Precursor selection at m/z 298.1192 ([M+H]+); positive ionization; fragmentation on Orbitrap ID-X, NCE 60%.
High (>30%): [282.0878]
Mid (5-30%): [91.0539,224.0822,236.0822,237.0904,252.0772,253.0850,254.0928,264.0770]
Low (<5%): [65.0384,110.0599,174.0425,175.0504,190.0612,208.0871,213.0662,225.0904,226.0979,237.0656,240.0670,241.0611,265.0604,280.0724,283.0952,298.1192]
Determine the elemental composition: C16H15N3O3
Give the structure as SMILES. COc1cc2ncnc(Nc3cccc(O)c3)c2cc1OC
Putative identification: whi-p180
